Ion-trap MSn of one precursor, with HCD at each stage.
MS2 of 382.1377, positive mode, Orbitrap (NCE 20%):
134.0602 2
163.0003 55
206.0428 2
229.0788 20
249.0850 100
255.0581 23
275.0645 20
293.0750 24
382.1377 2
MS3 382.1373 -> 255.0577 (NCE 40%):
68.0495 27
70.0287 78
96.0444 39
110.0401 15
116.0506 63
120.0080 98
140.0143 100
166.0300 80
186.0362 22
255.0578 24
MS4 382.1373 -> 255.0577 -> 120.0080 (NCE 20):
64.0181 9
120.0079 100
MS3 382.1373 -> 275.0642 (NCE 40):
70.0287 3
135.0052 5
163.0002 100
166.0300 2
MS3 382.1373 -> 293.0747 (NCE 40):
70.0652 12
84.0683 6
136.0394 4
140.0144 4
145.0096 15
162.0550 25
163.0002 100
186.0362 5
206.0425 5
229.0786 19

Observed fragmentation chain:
C18H19F3N3O3+ -(C7H10FN)-> C11H9F2N2O3+ -(C5H7F2NO)-> C6H2NO2+
C18H19F3N3O3+ -(C7H9N)-> C11H10F3N2O3+
{"adduct": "[M+H]+", "formula": "C18H18F3N3O3", "smiles": "Cc1ccc(NC(=O)N2CCN(C(=O)c3ccoc3C(F)(F)F)CC2)cc1"}
